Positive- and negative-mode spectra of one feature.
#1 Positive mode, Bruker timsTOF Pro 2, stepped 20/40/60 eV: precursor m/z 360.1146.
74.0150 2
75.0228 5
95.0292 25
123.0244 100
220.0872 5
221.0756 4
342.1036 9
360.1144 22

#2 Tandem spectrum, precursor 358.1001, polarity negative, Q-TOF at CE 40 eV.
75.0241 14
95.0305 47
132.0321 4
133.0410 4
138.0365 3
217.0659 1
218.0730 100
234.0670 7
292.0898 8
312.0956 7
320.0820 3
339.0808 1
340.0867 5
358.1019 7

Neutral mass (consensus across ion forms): 359.1073 from 360.1146 as [M+H]+; 359.1074 from 358.1001 as [M-H]-
formula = C21H14FN3O2
fragments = from the [M+H]+ precursor, 342.1036 C21H13FN3O+; 220.0872 C14H10N3+; 123.0244 C7H4FO+; 95.0292 C6H4F+; 75.0228 C6H3+
smiles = c1cccc2[nH]c(=O)c(-c3ccccc3NC(=O)c3ccccc3F)nc12
